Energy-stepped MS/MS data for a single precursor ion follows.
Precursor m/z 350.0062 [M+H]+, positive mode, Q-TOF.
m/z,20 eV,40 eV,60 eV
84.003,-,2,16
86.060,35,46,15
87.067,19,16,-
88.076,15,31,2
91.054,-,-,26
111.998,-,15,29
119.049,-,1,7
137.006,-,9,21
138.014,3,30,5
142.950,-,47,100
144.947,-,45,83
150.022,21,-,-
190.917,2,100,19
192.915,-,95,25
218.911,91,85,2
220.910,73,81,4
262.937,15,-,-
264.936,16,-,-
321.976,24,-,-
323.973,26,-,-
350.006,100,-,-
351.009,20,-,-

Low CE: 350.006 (C12H17BrNO4S+) most intense. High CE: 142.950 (C5H4Br+) most intense.
FRAGMENTS: 321.976 C10H13BrNO4S+, 262.937 C8H8BrO3S+, 218.911 C6H4BrO2S+, 190.917 C5H4BrOS+, 150.022 C4H8NO3S+, 142.950 C5H4Br+, 138.014 C7H6OS+, 137.006 C7H5OS+
FORMULA: C12H16BrNO4S
SMILES: CCOc1ccc(Br)cc1S(=O)(=O)N1CCOCC1
